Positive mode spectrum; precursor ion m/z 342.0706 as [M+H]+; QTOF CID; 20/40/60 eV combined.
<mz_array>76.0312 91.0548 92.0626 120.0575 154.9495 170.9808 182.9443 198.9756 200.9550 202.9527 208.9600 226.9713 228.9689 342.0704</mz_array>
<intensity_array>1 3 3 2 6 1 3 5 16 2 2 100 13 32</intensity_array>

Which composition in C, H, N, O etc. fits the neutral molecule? C15H20BrNO3
SMILES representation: C1CN(Cc2cc3c(cc2Br)OCCO3)CCC1CO
What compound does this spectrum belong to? {1-[(7-bromo-2,3-dihydro-1,4-benzodioxin-6-yl)methyl]piperidin-4-yl}methanol
